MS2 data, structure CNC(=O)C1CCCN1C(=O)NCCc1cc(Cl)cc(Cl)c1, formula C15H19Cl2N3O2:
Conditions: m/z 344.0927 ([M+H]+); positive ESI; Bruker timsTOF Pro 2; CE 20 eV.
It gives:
mz,intensity
70.066,176
129.103,999
155.084,42
285.044,31
285.055,145
